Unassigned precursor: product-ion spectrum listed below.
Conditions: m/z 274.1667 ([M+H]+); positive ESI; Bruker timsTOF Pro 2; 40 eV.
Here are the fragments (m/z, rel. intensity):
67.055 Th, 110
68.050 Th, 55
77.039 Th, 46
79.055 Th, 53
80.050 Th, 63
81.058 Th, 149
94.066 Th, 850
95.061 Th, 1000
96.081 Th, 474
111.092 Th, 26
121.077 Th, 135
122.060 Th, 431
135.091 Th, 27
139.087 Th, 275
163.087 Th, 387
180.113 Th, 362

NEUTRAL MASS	273.1590
PRECURSOR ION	C14H20N5O+
FRAGMENTS	180.113 C9H14N3O+, 163.087 C9H11N2O+, 95.061 C5H7N2+
FORMULA	C14H19N5O
RDBE	8
GROUPS	amide, pyrazole, pyrimidine
SMILES	Cc1ncc(C(=O)NC(C)c2cn[nH]c2)c(C(C)C)n1
